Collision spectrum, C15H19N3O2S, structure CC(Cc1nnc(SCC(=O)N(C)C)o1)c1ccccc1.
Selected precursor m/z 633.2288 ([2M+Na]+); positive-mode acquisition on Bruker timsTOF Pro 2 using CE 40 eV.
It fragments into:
168.0769 3
183.0199 28
185.0169 2 C10H5N2S+
328.1090 100 C15H19N3NaO2S+
CCS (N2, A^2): 243.5
